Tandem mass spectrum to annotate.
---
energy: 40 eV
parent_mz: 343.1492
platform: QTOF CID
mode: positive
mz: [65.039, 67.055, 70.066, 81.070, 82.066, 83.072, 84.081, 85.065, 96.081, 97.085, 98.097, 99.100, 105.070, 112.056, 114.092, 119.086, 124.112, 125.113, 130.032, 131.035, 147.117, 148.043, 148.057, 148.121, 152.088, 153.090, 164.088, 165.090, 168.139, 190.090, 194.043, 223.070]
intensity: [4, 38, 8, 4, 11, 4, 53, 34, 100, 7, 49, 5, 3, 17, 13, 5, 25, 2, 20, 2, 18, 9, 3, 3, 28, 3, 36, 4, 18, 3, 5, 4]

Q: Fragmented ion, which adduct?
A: [M+H]+
Q: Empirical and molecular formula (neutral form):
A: C16H23FN2O3S
Q: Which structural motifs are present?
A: aniline nitrogen, sulfonamide, benzene ring, piperidine, aryl fluoride
Q: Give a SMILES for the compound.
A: O=S(=O)(C1CCOCC1)N1CCC(Nc2ccccc2F)CC1
